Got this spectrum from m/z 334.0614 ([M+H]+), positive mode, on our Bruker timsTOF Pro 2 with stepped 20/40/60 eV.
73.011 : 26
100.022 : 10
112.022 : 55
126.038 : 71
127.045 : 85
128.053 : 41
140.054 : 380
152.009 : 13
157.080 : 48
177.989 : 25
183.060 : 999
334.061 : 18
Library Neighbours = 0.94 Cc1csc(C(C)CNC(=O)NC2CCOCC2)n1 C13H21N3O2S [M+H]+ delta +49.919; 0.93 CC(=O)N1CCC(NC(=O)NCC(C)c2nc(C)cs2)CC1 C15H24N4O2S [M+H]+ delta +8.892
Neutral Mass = 333.0530
Candidate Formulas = C11H13F2N5OS2 (+3.5 ppm), C12H13ClF5NO2 (-4.1 ppm), C8H18Cl2N5O3P (+5.1 ppm), C11H16ClF3NO3P (+9.9 ppm); 87 CHNOPSFCl formulas within 10 ppm
Formula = C11H13F2N5OS2
Precursor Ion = C11H14F2N5OS2+
Fragments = 183.060 C8H11N2OS+; 128.053 C6H10NS+; 112.022 C5H6NS+
Groups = urea, thiazole
Smiles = C(C)(CNC(=O)Nc1nnc(C(F)F)s1)c1ncc(C)s1
